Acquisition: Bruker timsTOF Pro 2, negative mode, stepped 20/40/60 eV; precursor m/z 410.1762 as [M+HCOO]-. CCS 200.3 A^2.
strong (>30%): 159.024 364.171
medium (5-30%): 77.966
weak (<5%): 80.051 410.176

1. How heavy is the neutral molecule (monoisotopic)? 365.1773
2. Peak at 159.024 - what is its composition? C5H7N2O2S-
3. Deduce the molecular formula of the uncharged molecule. C18H27N3O3S
4. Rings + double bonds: 7
5. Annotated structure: Cn1cc(S(N)(=O)=O)cc1C(=O)NCCC12CC3CC(CC(C3)C1)C2
6. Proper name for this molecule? N-[2-(adamantan-1-yl)ethyl]-1-methyl-4-sulfamoyl-1H-pyrrole-2-carboxamide
